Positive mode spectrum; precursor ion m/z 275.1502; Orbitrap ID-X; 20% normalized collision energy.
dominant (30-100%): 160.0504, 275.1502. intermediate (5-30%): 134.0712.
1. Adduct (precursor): [M+H]+
2. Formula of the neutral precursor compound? C14H18N4O2
3. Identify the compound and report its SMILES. C1CCC(C)(NC(=O)Nc2ccn3ccnc3c2)CO1
